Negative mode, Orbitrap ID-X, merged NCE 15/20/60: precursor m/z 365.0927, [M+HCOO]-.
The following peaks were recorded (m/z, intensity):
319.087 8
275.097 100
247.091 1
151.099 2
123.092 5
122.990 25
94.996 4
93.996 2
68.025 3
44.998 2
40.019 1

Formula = C14H16N4O3S
Neutral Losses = CH2O2 (formic acid from the adduct) to 319.087
Smiles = O=C(O)c1cn(C2CCCN(C(=O)Cc3ccsc3)C2)nn1
